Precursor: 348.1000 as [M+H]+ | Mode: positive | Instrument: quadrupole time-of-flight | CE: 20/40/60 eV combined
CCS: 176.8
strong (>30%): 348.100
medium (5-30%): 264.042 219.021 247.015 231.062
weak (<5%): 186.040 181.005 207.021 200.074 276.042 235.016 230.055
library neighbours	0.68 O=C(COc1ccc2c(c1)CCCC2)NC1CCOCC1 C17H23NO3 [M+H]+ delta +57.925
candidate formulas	C11H24Cl2N3O3P (-1.5 ppm), C14H16F3N3O2S (+3.4 ppm), C12H20ClF2NO6 (-5.8 ppm); 87 CHNOPSFCl formulas within 10 ppm
formula	C14H16F3N3O2S
precursor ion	C14H17F3N3O2S+
fragments	264.042 C9H9F3N3OS+; 247.015 C9H6F3N2OS+; 219.021 C8H6F3N2S+; 207.021 C7H6F3N2S+; 181.005 C5H4F3N2S+
smiles	O=C1C(Sc2ccc(C(F)(F)F)nn2)CCN1C1CCOCC1
